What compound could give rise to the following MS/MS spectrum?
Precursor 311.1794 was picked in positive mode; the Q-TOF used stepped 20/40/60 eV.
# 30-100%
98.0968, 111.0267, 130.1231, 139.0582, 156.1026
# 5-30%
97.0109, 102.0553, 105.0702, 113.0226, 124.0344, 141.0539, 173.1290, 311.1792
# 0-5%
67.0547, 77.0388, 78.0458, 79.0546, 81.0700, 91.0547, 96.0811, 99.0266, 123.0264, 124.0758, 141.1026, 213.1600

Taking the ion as [M+H]+, the neutral mass is 311.1794 - 1.0073 = 310.1721 Da.
Formula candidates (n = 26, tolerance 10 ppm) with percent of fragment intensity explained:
C16H26N2O2S +2.0 ppm, 97%
C9H23FN8OS +7.0 ppm, 83%
C11H24F2N6S -9.7 ppm, 58%
C14H25F3N2S +9.9 ppm, 58%
Taking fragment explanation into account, C16H26N2O2S ranks highest (+2.0 ppm; RDBE 5).
Fragment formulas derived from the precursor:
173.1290 C8H17N2O2+, loss of C8H10S
156.1026 C8H14NO2+, loss of C8H13NS
139.0582 C8H11S+, loss of C8H16N2O2
130.1231 C7H16NO+, loss of C9H11NOS
124.0344 C7H8S+, loss of C9H19N2O2
111.0267 C6H7S+, loss of C10H20N2O2
98.0968 C6H12N+, loss of C10H15NO2S
97.0109 C5H5S+, loss of C11H22N2O2
77.0388 C6H5+, loss of C10H22N2O2S
Putative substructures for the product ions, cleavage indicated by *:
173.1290 *NC(=O)N1CCCC(OC)CC1
156.1026 *C(=O)N1CCCC(OC)CC1
139.0582 *C(CC)c1csc(C)c1
130.1231 *N1CCCC(OC)CC1
Everything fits CCC(NC(=O)N1CCCC(OC)CC1)c1csc(C)c1, a C16H26N2O2S molecule.
